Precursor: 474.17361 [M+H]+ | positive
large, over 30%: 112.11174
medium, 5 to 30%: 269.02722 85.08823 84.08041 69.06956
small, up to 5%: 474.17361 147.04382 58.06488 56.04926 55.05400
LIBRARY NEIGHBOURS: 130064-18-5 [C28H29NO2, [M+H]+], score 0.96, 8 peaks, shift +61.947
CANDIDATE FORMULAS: C28H27NO4S (+0.5 ppm), C13H28F5N7O2S2 (-0.6 ppm), C31H24ClN3 (+1.0 ppm); 130 CHNOPSFCl formulas within 5 ppm
FORMULA: C28H27NO4S
PRECURSOR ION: C28H28NO4S+
RDBE: 16
CLASS: Carbonyl compounds
NAME: raloxifene
SMILES: O=C(c1ccc(OCCN2CCCCC2)cc1)c1c(-c2ccc(O)cc2)sc2cc(O)ccc12
INSTRUMENT: Orbitrap ID-X
COLLISION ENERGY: NCE 45%
